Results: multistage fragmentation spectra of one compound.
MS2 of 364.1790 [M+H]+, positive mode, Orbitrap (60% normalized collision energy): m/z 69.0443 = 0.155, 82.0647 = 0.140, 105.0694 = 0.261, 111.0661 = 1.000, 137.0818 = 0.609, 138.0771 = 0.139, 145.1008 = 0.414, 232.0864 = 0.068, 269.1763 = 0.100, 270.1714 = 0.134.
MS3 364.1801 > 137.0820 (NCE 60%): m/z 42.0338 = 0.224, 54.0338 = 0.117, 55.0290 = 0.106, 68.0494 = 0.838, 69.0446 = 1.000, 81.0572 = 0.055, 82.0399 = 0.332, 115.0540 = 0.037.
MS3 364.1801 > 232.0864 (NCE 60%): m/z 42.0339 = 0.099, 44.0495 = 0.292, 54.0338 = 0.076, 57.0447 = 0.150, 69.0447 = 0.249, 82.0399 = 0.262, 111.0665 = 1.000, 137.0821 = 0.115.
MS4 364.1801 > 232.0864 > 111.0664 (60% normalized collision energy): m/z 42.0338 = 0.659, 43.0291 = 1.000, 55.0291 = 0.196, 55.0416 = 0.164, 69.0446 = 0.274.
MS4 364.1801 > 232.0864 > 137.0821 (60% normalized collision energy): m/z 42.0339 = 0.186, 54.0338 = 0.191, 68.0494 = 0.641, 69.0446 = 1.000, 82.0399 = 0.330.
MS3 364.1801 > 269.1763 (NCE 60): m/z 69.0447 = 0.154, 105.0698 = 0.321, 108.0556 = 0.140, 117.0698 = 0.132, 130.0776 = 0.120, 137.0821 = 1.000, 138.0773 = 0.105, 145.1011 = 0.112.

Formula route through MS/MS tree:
C17H26N5O2S+ -(C11H17NO2S)-> C6H9N4+
C17H26N5O2S+ -(C10H12)-> C7H14N5O2S+ -(C3H7NO2S)-> C4H7N4+
C17H26N5O2S+ -(C10H12)-> C7H14N5O2S+ -(CH5NO2S)-> C6H9N4+
C17H26N5O2S+ -(CH5NO2S)-> C16H21N4+
Formula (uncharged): C17H25N5O2S. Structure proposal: Cc1ccc(C2CCN(c3nnc(C(C)NS(C)(=O)=O)n3C)C2)cc1.
